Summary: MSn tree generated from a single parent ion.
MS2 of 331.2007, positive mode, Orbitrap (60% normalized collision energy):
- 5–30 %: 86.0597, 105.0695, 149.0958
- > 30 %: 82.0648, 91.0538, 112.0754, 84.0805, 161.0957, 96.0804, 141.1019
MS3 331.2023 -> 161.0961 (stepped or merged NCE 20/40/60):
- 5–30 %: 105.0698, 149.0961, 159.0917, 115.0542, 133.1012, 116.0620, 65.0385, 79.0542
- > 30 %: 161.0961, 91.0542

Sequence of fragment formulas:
C19H27N2O3+ -(C8H14N2O2)-> C11H13O+
The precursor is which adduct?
[M+H]+
State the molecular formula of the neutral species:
C19H26N2O3
Molecular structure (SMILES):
CNC(=O)C1CCN(C(=O)COc2ccc3c(c2)CCCC3)CC1
